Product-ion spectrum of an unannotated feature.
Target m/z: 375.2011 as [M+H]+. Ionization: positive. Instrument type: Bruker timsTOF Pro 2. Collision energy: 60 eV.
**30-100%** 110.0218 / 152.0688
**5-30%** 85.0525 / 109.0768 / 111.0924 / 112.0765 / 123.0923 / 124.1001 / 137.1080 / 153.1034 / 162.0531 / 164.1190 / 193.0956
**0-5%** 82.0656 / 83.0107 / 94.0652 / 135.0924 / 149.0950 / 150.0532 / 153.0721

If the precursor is [M+H]+, then M = 375.2011 - 1.0073 = 374.1938 Da.
Of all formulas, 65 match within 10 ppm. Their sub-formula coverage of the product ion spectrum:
C12H23FN10O3 -0.1 ppm, 100%
C13H27N8O3P -1.5 ppm, 100%
C17H25F3N4O2 +2.3 ppm, 100%
C15H30N6OS2 +4.2 ppm, 100%
Fragment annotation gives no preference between C17H25F3N4O2 and C12H23FN10O3; C17H25F3N4O2 is the formula (+2.3 ppm, RDBE 6).
Main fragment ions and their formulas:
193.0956 C8H12F3N2+, loss of C9H14N2O2
162.0531 C7H7F3N+, loss of C10H19N3O2
152.0688 C6H9F3N+, loss of C11H17N3O2
124.1001 C7H12N2+, loss of C10H14F3N2O2
112.0765 C6H10NO+, loss of C11H16F3N3O
111.0924 C6H11N2+, loss of C11H15F3N2O2
110.0218 C3H3F3N+, loss of C14H23N3O2
Record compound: 1-(2,2,2-trifluoroethyl)-3-[3-(1,3,5-trimethyl-1H-pyrazol-4-yl)morpholin-4-yl]piperidin-2-one [C17H25F3N4O2] Cc1nn(C)c(C)c1C1COCCN1C1CCCN(CC(F)(F)F)C1=O
